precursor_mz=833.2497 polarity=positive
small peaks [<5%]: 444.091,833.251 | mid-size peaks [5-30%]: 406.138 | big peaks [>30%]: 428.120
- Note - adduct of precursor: [2M+Na]+
- State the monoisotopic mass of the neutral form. 405.1300
- Which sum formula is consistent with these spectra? C20H18F3N3O3
- Degree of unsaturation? 12
- Instrument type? Bruker timsTOF Pro 2
- Collision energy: 20 eV
- Collision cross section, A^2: 259.5
